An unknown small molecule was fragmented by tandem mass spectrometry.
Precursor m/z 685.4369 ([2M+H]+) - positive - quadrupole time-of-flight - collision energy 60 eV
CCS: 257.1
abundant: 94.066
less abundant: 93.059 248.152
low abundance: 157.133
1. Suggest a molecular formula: C18H26N6O
2. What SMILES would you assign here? n1c(C(=O)NC)nc(N2CCC(NCc3ccn(C)c3)C2)c(C)c1C
